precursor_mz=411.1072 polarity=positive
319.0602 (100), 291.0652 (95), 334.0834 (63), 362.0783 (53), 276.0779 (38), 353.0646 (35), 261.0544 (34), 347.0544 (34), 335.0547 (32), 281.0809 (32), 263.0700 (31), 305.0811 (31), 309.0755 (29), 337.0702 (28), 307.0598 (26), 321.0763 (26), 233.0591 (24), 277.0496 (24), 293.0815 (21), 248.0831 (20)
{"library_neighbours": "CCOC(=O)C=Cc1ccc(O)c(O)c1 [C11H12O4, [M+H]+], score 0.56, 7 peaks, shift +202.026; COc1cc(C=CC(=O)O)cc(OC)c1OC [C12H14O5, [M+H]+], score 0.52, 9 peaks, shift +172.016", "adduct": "[M+H]+", "formula": "C22H18O8", "class": "Arylnaphthalene lignans", "smiles": "c1c2c(cc3c(O)c4c(c(-c5cc(OC)c(OC)c(OC)c5)c13)C(=O)OC4)OCO2", "name": "Dehydropodophyllotoxin", "reported_from": "Hernandia ovigera, Hernandia guianensis, Condea verticillata and 4 more", "instrument": "Orbitrap ID-X", "collision_energy": "60% (normalized)"}
